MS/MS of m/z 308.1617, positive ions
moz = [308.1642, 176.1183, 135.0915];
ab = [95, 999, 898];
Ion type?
[M+H]+
Candidate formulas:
C12H22FN3O5 (+0.2 ppm), C16H17N7 (-0.4 ppm), C13H26FN3S2 (-2.6 ppm); 12 CHNOPSFCl formulas within 5 ppm
Neutral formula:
C16H17N7
Molecular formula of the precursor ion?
C16H18N7+
Please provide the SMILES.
CN(c1ccnc(C2CC2)n1)C1CN(c2nccnc2C#N)C1
Instrument:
Orbitrap ID-X
Which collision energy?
45% (normalized)
